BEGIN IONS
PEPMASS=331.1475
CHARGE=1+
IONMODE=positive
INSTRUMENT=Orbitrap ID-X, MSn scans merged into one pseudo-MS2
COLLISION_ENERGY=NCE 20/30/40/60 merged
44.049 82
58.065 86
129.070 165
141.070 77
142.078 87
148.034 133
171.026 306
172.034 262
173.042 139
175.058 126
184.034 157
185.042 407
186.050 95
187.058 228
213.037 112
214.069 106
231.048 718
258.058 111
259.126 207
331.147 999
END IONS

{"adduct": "[M+H]+", "candidate_formulas": "C18H22N2O2S (+0.1 ppm), C9H24FN6O2PS (-0.3 ppm), C10H18N8O5 (+0.6 ppm), C18H19F5 (-1.4 ppm), C13H22F4N2OS (+4.0 ppm); 30 CHNOPSFCl formulas within 5 ppm", "formula": "C18H22N2O2S", "precursor_ion": "C18H23N2O2S+", "groups": "ester; tertiary amine; nitrile; benzene ring; thiophene", "name": "ethyl 2-cyano-4-(dimethylamino)-2-(5-methyl-1-benzothien-3-yl)butanoate", "smiles": "C(CC(C#N)(C(=O)OCC)c1csc2ccc(C)cc12)N(C)C"}
